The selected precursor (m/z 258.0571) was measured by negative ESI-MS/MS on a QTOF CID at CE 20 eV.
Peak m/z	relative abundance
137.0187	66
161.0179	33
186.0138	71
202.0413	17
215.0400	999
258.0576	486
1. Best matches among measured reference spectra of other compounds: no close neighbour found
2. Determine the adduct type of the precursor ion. [M-H]-
3. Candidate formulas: C10H9N7S (+1.4 ppm), C12H10ClN5 (+7.3 ppm), C8H12F3NO5 (-9.2 ppm), C12H7F2N5 (-9.9 ppm); 31 CHNOPSFCl formulas within 10 ppm
4. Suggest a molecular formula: C10H9N7S
5. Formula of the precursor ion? C10H8N7S-
6. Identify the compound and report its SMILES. c1ccc(-c2nc(CNc3nnn[nH]3)cs2)nc1
